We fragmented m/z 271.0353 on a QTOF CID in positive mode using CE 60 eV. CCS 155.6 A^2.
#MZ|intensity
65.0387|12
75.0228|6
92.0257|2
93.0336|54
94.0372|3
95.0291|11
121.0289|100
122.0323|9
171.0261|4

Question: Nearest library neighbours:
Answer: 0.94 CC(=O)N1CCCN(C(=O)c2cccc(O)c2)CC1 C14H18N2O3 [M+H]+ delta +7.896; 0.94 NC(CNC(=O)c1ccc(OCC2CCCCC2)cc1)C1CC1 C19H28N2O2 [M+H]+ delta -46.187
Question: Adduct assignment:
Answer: [M+H]+
Question: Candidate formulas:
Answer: C11H8F2N2O2S (+2.1 ppm), C8H9F3N2O3S (-2.1 ppm), C8H7ClN6O3 (+4.5 ppm), C8H6F4N2O4 (+6.1 ppm), C11H11FN2OS2 (-6.1 ppm); 41 CHNOPSFCl formulas within 10 ppm
Question: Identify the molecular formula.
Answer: C11H8F2N2O2S
Question: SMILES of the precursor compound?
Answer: O=C(Nc1nccs1)c1ccc(OC(F)F)cc1
